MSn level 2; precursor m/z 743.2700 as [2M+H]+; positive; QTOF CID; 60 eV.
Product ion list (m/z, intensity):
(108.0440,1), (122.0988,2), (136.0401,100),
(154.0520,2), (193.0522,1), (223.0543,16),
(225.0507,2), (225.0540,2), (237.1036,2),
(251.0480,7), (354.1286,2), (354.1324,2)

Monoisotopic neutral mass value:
371.1304
Formula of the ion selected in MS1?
C38H43N6O6S2+
Assign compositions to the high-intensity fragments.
136.0401 C7H6NO2+
Annotate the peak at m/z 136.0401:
C7H6NO2+
Deduce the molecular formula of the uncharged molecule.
C19H21N3O3S
Rings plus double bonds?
11
Which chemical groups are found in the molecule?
amide, thioether, benzene ring, pyridine
State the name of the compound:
N-(3,4-dimethylphenyl)-3-(6-methyl-2-oxo-1,2-dihydropyridine-3-carbonyl)-1,3-thiazolidine-4-carboxamide
Proposed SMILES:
Cc1ccc(C(=O)N2CSCC2C(=O)Nc2ccc(C)c(C)c2)c(=O)[nH]1
